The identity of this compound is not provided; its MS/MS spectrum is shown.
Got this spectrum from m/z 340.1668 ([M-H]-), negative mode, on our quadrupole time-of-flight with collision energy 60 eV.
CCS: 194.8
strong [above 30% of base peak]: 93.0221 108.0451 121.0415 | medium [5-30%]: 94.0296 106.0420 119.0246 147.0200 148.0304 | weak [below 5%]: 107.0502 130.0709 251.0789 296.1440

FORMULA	C19H23N3O3
SMILES	COc1cc(CNC(=O)c2ccc(C)c(N3CCOCC3)c2)ccn1
